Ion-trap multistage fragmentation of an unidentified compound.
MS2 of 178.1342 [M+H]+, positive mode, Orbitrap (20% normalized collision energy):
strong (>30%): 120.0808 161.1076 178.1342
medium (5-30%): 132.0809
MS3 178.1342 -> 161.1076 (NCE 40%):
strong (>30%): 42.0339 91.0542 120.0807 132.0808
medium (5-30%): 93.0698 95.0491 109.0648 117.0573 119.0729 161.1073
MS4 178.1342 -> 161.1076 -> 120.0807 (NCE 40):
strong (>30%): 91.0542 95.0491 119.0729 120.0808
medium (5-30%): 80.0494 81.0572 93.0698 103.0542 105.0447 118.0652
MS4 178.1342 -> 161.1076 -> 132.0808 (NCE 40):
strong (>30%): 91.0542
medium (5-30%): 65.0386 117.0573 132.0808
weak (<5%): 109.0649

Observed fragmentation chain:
C10H16N3+ -(H3N)-> C10H13N2+ -(C2H3N)-> C8H10N+
C10H16N3+ -(H3N)-> C10H13N2+ -(CH3N)-> C9H10N+
1. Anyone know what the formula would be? C10H15N3
2. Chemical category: Benzene and substituted derivatives / Phenylmethylamines
3. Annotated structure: C(N)c1cccc(CN=C(C)N)c1
